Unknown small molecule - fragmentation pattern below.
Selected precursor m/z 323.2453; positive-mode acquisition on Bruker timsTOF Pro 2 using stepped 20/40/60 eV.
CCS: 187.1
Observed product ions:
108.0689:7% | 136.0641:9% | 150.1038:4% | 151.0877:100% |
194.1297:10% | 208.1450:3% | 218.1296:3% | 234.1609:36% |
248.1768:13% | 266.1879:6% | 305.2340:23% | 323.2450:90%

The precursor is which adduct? [M+H]+. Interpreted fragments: 305.2340 C17H29N4O+; 234.1609 C13H20N3O+; 151.0877 C8H11N2O+. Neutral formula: C17H30N4O2. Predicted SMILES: CC(C)c1cc(C(=O)N2CCN(CC(C)(C)O)C(C)C2)nn1C.
